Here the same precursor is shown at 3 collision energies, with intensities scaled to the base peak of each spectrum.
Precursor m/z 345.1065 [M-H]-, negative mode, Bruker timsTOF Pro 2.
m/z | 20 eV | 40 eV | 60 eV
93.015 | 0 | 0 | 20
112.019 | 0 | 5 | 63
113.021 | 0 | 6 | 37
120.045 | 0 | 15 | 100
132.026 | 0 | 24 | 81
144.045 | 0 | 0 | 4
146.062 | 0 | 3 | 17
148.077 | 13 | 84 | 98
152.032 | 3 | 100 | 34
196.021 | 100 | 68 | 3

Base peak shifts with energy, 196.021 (C9H4F2NO2-) first, then 120.045 (C7H6NO-) at the top of the ramp.
Fragments: 196.021 C9H4F2NO2-, 152.032 C8H4F2N-, 148.077 C9H10NO-, 132.026 C8H3FN-, 120.045 C7H6NO-, 113.021 C6H3F2-
Formula: C18H16F2N2O3
Smiles: O=C(NCC(=O)N1CCCc2cccc(O)c21)c1cc(F)cc(F)c1
